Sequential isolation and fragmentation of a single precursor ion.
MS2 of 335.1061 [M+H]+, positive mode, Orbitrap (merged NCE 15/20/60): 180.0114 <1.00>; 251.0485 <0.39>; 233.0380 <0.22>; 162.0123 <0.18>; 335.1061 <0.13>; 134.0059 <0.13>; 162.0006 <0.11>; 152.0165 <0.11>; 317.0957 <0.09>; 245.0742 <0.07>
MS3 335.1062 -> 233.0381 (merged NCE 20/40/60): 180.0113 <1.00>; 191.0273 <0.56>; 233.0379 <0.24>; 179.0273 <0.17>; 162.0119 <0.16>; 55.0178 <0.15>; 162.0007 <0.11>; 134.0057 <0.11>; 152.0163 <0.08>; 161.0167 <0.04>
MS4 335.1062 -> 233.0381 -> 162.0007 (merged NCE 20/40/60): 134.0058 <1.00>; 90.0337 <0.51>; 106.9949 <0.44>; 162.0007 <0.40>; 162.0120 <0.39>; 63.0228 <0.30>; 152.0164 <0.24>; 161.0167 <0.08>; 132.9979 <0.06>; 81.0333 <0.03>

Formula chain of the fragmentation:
C16H19N2O4S+ -(C5H10O2)-> C11H9N2O2S+ -(C3H5NO)-> C8H4NOS+
1. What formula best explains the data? C16H18N2O4S
2. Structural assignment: O=C(O)CCN(C(=O)c1cccc2scnc12)C1CCOCC1
